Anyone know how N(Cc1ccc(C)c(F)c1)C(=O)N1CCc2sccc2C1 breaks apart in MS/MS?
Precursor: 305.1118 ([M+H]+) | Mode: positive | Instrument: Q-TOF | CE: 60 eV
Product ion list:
151.009=3,148.022=5,123.061=87,123.027=4,121.045=3,111.027=100,110.019=3,109.011=2,
103.054=38,102.046=4,101.039=3,97.045=8,95.029=2,85.010=3,79.054=4,77.039=65,
67.054=11
Collision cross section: 172.9
